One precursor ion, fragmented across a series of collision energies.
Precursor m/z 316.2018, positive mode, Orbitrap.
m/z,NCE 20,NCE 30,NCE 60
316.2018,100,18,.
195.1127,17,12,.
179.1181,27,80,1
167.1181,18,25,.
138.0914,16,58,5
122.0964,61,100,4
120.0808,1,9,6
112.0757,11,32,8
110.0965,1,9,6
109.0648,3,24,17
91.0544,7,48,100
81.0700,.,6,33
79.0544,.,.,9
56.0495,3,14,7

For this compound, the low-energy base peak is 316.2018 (C18H26N3O2+) and the high-energy base peak is 91.0544 (C7H7+).
Question: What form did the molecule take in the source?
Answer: [M+H]+
Question: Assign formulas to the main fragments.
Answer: 195.1127 C10H15N2O2+; 179.1181 C10H15N2O+; 167.1181 C9H15N2O+; 138.0914 C8H12NO+; 122.0964 C8H12N+; 112.0757 C6H10NO+; 109.0648 C7H9O+; 91.0544 C7H7+
Question: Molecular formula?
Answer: C18H25N3O2
Question: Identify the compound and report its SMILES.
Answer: CN(Cc1ccccc1)C(=O)CNC(=O)C1CC12CCNCC2
